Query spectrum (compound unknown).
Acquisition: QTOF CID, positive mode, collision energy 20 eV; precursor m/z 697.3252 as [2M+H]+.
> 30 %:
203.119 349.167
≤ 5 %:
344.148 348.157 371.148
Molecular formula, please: C20H20N4O2. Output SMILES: CC(=O)N1CCc2cc(NC(C)c3nnc(-c4ccccc4)o3)ccc21. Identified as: 1-(5-{[1-(5-phenyl-1,3,4-oxadiazol-2-yl)ethyl]amino}-2,3-dihydro-1H-indol-1-yl)ethan-1-one.
